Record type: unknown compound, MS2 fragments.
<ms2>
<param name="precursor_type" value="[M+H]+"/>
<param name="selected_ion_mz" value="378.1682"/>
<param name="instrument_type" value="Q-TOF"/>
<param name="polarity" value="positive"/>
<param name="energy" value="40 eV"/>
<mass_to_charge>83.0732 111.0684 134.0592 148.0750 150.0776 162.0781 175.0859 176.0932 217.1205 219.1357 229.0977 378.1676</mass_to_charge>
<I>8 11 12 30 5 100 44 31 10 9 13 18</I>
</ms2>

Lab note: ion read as [M+H]+, so M = 378.1682 - 1.0073 = 377.1609 Da.
The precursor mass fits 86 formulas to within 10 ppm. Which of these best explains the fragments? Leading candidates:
C14H22F3N7S -0.1 ppm, 100%
C16H20FN7O3 -0.6 ppm, 100%
C19H19N7O2 +2.4 ppm, 100%
Coverage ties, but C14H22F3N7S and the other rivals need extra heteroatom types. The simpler C19H19N7O2 is right (+2.4 ppm; RDBE 14).
Here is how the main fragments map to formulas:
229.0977 C13H13N2O2+, loss of C6H7N5
176.0932 C8H10N5+, loss of C11H10N2O2
175.0859 C10H11N2O+, loss of C9H9N5O
162.0781 C7H8N5+, loss of C12H12N2O2
148.0750 C9H10NO+, loss of C10H10N6O
ID: Cc1cc(N2CCN(C(=O)COc3ccccc3C#N)CC2)n2ncnc2n1  FORMULA: C19H19N7O2
